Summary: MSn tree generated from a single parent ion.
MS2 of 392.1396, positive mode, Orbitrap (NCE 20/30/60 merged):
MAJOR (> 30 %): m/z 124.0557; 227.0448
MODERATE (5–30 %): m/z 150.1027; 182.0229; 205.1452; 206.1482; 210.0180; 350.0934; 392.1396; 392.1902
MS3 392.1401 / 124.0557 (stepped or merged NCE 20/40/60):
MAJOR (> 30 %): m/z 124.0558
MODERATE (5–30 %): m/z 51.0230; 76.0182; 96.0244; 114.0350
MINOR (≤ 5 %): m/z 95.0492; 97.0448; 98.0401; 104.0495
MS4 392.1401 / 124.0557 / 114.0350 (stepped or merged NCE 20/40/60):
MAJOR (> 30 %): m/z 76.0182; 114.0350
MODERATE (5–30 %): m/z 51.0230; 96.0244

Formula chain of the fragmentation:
C17H20ClFN7O+, minus C10H13ClN6O gives C7H7FN+
- Adduct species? [M+H]+
- Predicted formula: C17H19ClFN7O
- Elucidated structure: CC(C)Oc1cc(Nc2nc(NC(C)c3ccc(F)cn3)ncc2Cl)[nH]n1
- Common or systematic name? AZ-23
